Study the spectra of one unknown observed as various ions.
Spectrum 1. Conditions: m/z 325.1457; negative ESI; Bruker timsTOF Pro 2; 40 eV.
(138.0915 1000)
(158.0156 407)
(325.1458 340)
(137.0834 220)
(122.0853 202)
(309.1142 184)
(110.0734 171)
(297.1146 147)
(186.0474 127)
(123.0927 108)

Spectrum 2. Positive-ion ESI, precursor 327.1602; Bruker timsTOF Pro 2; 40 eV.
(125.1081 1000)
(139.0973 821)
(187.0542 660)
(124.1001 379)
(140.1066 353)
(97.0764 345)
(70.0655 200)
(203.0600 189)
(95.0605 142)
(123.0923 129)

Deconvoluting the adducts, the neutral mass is 326.1530 from 325.1457 as [M-H]-; 326.1529 from 327.1602 as [M+H]+.
1. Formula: C13H22N6O2S
2. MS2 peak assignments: from the [M-H]- precursor, 309.1142 C12H17N6O2S-, 297.1146 C11H17N6O2S-, 137.0834 C6H9N4-, 122.0853 C7H10N2-, 110.0734 C5H8N3-
3. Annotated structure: CCn1nc(C)c(S(=O)(=O)Nc2nc(C(C)C)nn2C)c1C
4. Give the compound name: 1-ethyl-3,5-dimethyl-N-[1-methyl-3-(propan-2-yl)-1H-1,2,4-triazol-5-yl]-1H-pyrazole-4-sulfonamide
